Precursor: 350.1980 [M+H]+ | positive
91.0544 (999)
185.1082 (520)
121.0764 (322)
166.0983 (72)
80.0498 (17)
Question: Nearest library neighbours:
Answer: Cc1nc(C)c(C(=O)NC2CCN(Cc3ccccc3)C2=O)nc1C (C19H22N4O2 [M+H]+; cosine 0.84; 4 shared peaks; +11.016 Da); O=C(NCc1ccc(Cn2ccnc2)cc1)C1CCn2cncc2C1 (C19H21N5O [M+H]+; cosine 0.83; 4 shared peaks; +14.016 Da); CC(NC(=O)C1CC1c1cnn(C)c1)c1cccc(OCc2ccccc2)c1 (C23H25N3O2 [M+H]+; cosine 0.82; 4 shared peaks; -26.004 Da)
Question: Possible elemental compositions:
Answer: C20H23N5O (+1.3 ppm), C16H29ClFN3O2 (-7.2 ppm), C20H28FNOS (+9.0 ppm); 30 CHNOPSFCl formulas within 10 ppm
Question: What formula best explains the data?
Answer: C20H23N5O
Question: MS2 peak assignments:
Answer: 185.1082 C12H13N2+; 121.0764 C7H9N2+; 91.0544 C7H7+
Question: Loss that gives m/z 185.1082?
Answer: C8H11N3O
Question: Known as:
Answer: 3-[1-(1-benzyl-1H-pyrazol-4-yl)ethyl]-1-methyl-1-[(pyridin-4-yl)methyl]urea
Question: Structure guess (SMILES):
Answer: CC(NC(=O)N(C)Cc1ccncc1)c1cnn(Cc2ccccc2)c1
Question: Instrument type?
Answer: Bruker timsTOF Pro 2
Question: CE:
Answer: 40 eV
Question: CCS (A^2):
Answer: 174.7
